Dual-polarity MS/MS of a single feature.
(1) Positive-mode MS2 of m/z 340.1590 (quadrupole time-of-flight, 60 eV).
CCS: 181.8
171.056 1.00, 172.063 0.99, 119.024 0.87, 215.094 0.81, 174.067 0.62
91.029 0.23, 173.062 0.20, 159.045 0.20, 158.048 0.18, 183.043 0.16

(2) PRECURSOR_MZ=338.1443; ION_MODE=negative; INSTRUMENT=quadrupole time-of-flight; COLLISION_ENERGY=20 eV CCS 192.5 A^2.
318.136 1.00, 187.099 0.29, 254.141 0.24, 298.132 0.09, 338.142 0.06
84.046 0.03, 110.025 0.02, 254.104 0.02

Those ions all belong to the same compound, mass 339.1517 from 340.1590 as [M+H]+, 339.1516 from 338.1443 as [M-H]-.
Formula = C15H19F2N5O2
Fragments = from the [M+H]+ precursor, 119.024 C6H3N2O+; 91.029 C5H3N2+
Smiles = Cc1cc(C)n(-c2ccc(NC(=O)N(CCO)CC(F)F)cn2)n1
